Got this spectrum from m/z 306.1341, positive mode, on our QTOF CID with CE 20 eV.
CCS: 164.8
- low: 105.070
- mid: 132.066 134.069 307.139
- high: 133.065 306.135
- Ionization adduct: [M+H]+
- What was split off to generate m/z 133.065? C7H11NO4
- Elemental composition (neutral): C16H19NO5
- SMILES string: O=C(O)C1CN(C(=O)CC2OCCc3ccccc32)CCO1
